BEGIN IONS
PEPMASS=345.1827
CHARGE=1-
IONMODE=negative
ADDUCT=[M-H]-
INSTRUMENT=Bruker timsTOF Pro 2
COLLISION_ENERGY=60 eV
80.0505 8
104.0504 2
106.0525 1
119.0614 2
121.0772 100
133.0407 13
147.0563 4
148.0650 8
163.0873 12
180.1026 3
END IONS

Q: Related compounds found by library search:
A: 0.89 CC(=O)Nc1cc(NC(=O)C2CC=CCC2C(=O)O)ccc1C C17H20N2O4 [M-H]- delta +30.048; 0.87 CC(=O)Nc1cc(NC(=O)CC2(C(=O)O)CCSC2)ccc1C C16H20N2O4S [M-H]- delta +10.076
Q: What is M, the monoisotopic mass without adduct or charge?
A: 346.1893
Q: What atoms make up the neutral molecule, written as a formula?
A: C19H26N2O4
Q: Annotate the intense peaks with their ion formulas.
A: 163.0873 C9H11N2O-, 148.0650 C8H8N2O-, 147.0563 C8H7N2O-, 121.0772 C7H9N2-
Q: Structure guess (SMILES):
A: CC(=O)Nc1cc(NC(=O)CC2(C(=O)O)CCCCCC2)ccc1C
